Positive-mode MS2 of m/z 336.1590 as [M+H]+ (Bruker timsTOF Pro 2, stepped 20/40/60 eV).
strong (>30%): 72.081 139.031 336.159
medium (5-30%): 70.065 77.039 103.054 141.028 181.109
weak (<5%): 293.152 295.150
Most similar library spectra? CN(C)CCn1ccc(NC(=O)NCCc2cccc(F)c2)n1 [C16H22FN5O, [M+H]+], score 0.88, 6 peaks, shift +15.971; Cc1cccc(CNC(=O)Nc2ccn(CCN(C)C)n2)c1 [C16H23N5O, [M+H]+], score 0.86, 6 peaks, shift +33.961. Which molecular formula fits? C16H22ClN5O. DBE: 8. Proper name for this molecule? 1-[(4-chloro-3-methylphenyl)methyl]-3-{1-[2-(dimethylamino)ethyl]-1H-pyrazol-3-yl}urea. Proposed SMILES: Cc1cc(CNC(=O)Nc2ccn(CCN(C)C)n2)ccc1Cl.
